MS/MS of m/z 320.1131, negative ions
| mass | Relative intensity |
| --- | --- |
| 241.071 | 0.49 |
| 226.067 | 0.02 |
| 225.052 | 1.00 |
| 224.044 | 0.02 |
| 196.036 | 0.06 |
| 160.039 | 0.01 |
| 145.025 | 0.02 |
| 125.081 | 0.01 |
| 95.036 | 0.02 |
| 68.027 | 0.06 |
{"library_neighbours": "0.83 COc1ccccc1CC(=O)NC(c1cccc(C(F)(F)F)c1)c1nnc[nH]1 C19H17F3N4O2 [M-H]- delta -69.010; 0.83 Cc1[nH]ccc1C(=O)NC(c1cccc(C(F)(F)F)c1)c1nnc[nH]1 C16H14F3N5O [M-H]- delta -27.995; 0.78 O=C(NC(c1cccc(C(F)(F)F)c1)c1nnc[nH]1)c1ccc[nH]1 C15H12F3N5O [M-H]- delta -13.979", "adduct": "[M-H]-", "candidate_formulas": "C15H14F3N5 (+0.8 ppm), C14H21F2NO3S (-2.0 ppm), C8H19F3N5O3P (+8.1 ppm), C7H15F4N7O3 (+9.7 ppm); 48 CHNOPSFCl formulas within 10 ppm", "formula": "C15H14F3N5", "smiles": "FC(F)(F)c1cccc(C(NCc2cc[nH]c2)c2nnc[nH]2)c1", "instrument": "Bruker timsTOF Pro 2", "collision_energy": "40 eV", "ccs": "175.0"}
